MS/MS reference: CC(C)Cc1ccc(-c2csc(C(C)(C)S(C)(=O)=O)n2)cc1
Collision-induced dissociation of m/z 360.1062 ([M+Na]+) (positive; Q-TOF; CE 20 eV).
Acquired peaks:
+++ (> 30 %): [258.1317 [C16H20NS+] 280.1141 [C16H19NNaS+] 360.1063 [C17H23NNaO2S2+]]
++ (5–30 %): [102.9825 [CH4NaO2S+] 282.1107]
+ (≤ 5 %): [151.0754]
